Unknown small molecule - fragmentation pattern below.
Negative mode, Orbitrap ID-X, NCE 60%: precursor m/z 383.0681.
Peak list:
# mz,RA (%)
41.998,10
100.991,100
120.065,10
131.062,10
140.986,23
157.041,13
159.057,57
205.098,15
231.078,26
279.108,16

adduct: [M+Cl]-
neutral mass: 348.0989
formula: C16H17ClN4O3
rdbe: 10
smiles: c1c(NC(=O)Cn2cc(Cl)cn2)ccc2c1CCN2C(=O)COC
